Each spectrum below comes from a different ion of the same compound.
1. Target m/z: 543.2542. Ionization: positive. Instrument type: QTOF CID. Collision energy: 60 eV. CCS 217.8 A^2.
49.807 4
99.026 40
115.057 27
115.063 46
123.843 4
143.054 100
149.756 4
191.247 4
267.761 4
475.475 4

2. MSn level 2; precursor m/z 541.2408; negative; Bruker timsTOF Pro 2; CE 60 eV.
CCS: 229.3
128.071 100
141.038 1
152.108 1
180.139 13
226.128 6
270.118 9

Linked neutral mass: 271.1235 from 543.2542 as [2M+H]+, 271.1240 from 541.2408 as [2M-H]-
Formula: C13H21NO3S
Fragments: from the [2M+H]+ precursor, 143.054 C7H11OS+; 115.063 C5H9NO2+; 115.057 C6H11S+; 99.026 C5H7S+
Smiles: C1(CC(=O)N2CCCCC2C(=O)O)CCSCC1
